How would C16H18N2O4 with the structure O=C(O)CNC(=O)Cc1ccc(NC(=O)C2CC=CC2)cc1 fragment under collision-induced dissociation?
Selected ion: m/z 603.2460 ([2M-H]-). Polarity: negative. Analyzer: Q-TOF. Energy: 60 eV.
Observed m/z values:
- 74.0254 (rel. 845) "C2H4NO2-"
- 198.0922 (rel. 40) "C13H12NO-"
- 200.1080 (rel. 96) "C13H14NO-"
- 226.0880 (rel. 1000) "C14H12NO2-"
- 257.1288 (rel. 25) "C15H17N2O2-"
- 301.1204 (rel. 47) "C16H17N2O4-"
